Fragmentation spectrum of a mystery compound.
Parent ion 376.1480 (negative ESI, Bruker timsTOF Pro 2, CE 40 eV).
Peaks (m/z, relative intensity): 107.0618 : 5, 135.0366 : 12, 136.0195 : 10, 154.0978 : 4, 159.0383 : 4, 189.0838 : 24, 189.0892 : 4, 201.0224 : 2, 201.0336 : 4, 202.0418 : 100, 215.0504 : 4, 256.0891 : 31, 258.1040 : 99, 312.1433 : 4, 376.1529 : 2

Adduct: [M-H]-
Formula: C19H21F2N3O3
Smiles: CC(C)(C)n1cc(C(=O)N2CCC(C(=O)O)C2)c(-c2ccc(F)cc2F)n1
